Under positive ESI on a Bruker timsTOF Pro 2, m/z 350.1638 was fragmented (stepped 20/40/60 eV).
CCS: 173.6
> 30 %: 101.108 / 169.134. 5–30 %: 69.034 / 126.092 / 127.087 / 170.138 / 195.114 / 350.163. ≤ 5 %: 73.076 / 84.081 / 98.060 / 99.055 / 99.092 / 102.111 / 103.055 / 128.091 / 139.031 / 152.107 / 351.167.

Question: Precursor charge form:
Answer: [M+H]+
Question: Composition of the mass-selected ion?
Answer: C18H25ClN3O2+
Question: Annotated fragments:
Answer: 169.134 C9H17N2O+; 127.087 C6H11N2O+; 126.092 C7H12NO+; 101.108 C5H13N2+; 69.034 C4H5O+
Question: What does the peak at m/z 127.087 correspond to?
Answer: C6H11N2O+
Question: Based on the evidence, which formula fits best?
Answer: C18H24ClN3O2
Question: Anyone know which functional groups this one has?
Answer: amide; urea; benzene ring; aryl chloride
Question: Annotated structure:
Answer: c1ccc(CCNC(=O)N2CCCN(C(=O)C3CC3)CC2)c(Cl)c1
